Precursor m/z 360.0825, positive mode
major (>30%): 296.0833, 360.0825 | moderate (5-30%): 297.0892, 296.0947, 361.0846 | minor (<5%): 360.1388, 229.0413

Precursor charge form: [M+Na]+. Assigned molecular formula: C15H19N3O2S2. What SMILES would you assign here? Cn1cc(C(=O)NCC2(S(C)=O)CCC2)c(-c2cccs2)n1. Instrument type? Bruker timsTOF Pro 2. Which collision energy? 20 eV. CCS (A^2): 259.8.
